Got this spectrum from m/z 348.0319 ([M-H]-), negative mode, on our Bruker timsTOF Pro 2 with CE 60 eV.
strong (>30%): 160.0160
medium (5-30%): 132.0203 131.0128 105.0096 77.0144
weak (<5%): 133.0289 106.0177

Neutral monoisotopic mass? 349.0385. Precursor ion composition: C16H12Cl2N3O2-. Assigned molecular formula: C16H13Cl2N3O2. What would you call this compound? 2-(3,4-dichlorophenyl)-N-{3-methyl-[1,2]oxazolo[5,4-b]pyridin-5-yl}propanamide. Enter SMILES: Cc1noc2ncc(NC(=O)C(C)c3ccc(Cl)c(Cl)c3)cc12.
